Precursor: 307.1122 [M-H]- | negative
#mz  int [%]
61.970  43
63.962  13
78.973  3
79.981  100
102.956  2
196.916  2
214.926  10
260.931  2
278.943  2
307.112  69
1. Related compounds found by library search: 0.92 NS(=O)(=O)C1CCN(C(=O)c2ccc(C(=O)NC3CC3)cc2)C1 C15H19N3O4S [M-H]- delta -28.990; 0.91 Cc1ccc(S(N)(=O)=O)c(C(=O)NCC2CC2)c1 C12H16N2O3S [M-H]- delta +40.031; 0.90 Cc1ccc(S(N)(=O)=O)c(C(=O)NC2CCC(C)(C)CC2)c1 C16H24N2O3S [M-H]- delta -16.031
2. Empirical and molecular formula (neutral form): C15H20N2O3S
3. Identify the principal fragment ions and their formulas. 79.981 H2NO2S-, 78.973 HNO2S-, 63.962 O2S-, 61.970 NOS-
4. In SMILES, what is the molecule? c1cc(C)cc(C2(C(=O)N3CCC(S(N)(=O)=O)C3)CC2)c1
5. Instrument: Orbitrap ID-X, MSn scans merged into one pseudo-MS2
6. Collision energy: stepped or merged NCE 20/30/40/60
